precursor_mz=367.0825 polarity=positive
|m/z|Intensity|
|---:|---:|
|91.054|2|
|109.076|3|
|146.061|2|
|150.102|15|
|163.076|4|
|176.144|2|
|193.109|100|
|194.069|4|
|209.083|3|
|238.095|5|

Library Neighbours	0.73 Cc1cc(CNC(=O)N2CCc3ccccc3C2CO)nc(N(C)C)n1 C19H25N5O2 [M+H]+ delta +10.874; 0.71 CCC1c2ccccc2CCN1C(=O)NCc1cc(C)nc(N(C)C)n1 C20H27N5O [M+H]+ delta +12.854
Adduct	[M+Na]+
Neutral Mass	344.0928
Formula	C18H17ClN2O3
Diagnostic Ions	91.054 = benzyl/tropylium
Smiles	NC(=O)c1cccc2c1CCCN2C(=O)COc1ccccc1Cl
Instrument	Bruker timsTOF Pro 2
Collision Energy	40 eV
Ccs	189.6
